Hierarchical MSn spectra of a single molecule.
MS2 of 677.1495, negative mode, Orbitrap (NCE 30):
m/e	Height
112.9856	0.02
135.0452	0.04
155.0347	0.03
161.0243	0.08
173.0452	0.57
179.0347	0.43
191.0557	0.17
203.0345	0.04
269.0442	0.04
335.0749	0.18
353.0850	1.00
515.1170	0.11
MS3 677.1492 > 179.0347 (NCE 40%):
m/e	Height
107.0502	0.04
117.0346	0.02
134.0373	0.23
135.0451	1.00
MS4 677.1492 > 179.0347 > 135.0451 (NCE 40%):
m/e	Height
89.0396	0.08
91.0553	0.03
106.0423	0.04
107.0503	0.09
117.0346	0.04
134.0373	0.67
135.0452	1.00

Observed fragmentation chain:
C34H29O15- -(C25H22O11)-> C9H7O4- -(CO2)-> C8H7O2-
adduct: [M-H]-
formula: C34H30O15
class: Organic oxygen compounds > Organooxygen compounds > Alcohols and polyols
np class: Shikimates and Phenylpropanoids; Phenylpropanoids (C6-C3)
smiles: O=C(C=Cc1ccc(O)c(O)c1)OC1CC(O)(C(=O)O)CC(OC(=O)C=Cc2ccc(O)c(O)c2)C1OC(=O)C=Cc1ccc(O)c(O)c1
name: 3,4,5-tricaffeoylquinic acid
reported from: Ipomoea batatas, Artemisia annua
